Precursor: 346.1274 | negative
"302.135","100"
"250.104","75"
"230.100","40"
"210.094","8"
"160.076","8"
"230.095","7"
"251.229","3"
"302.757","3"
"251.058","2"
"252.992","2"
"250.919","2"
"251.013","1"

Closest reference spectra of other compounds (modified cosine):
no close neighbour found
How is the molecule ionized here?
[M-H]-
Neutral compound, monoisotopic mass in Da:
347.1344
From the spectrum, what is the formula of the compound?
C16H20F3NO4
Q: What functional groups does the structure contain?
carboxylic acid; methoxy; tertiary amine; benzene ring; piperidine; trifluoromethyl
Annotated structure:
COc1cccc(C(C(=O)O)N2CCC(OC)(C(F)(F)F)CC2)c1
Instrument:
Bruker timsTOF Pro 2
Energy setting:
20 eV
Collision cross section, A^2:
202.6
